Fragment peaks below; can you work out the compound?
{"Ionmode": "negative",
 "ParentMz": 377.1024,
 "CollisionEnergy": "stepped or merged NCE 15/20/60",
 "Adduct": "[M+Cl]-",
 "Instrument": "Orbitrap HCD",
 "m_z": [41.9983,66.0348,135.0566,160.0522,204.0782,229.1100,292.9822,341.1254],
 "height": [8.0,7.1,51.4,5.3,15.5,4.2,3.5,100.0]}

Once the [M+Cl]- adduct is accounted for, M = 377.1024 - 34.9694 = 342.1330 Da.
For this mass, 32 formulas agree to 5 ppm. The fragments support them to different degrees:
C17H18N4O4 +0.6 ppm, 98%
C10H18N10O2S -1.4 ppm, 98%
C11H19N8O3P +3.6 ppm, 98%
Result: C17H18N4O4 (+0.6 ppm, RDBE 11). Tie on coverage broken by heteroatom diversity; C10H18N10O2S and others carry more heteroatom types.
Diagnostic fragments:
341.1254 C17H17N4O4-, loss of hydrogen chloride (ClH)
229.1100 C12H13N4O-, loss of C5H5ClO3
204.0782 C10H10N3O2-, loss of C7H8ClNO2
160.0522 C8H6N3O-, loss of C9H12ClNO3
135.0566 C7H7N2O-, loss of C10H11ClN2O3
66.0348 C4H4N-, loss of C13H14ClN3O4
41.9983 CNO-, loss of C16H18ClN3O3; cyanate
Fragments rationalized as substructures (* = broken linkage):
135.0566 *c1cc(=O)[nH]c(C2CC2)n1
The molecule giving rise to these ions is O=C(c1ccoc1)N1CCN(C(=O)c2cc(=O)[nH]c(C3CC3)n2)CC1 (C17H18N4O4).
